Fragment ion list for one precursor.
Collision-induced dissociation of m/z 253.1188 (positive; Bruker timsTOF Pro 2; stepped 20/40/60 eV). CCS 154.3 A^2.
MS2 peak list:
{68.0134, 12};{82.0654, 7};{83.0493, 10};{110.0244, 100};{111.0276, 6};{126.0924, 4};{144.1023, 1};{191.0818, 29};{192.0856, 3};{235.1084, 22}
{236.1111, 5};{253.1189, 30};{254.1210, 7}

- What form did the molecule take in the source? [M+H]+
- what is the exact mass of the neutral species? 252.1110
- Which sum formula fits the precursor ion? C12H17N2O4+
- Label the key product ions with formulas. 235.1084 C12H15N2O3+; 191.0818 C10H11N2O2+; 110.0244 C5H4NO2+
- How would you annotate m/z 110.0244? C5H4NO2+
- Which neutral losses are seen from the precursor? H2O (water) to 235.1084
- Molecular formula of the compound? C12H16N2O4
- Degree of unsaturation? 6
- Functional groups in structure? carboxylic acid, amide, piperidine
- SMILES: Cc1ocnc1C(=O)N1CCC(CC(=O)O)CC1
- Proper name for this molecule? 2-[1-(5-methyl-1,3-oxazole-4-carbonyl)piperidin-4-yl]acetic acid
